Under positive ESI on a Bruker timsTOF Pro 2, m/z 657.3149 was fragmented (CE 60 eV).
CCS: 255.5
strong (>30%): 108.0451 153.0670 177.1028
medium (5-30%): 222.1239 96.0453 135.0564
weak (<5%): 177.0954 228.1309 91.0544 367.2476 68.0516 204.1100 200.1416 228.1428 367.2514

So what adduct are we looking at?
[2M+H]+
Formula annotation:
C17H20N4O3
Canonical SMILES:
CNC(=O)c1cc(OC2CCN(C(=O)c3cc[nH]c3C)C2)ccn1
Structure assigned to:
N-methyl-4-{[1-(2-methyl-1H-pyrrole-3-carbonyl)pyrrolidin-3-yl]oxy}pyridine-2-carboxamide
